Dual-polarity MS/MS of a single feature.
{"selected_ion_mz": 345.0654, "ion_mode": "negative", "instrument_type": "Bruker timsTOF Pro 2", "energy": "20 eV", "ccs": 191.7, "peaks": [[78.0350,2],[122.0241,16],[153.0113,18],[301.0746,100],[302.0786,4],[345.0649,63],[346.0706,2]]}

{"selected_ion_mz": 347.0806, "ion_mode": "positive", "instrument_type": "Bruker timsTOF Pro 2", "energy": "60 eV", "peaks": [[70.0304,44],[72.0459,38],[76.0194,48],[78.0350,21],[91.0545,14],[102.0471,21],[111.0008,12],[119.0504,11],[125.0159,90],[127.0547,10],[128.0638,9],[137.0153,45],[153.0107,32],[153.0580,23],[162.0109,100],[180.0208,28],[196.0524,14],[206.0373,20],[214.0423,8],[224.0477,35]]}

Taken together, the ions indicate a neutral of 346.0727 from 345.0654 as [M-H]-; 346.0733 from 347.0806 as [M+H]+.
- Which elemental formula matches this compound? C17H15ClN2O4
- Peak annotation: from the [M-H]- precursor, 301.0746 C16H14ClN2O2-, 153.0113 C8H6ClO-, 122.0241 C6H4NO2-
- Output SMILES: O=C(O)c1ccc(C(=O)N2CCOC(c3ccc(Cl)cc3)C2)cn1
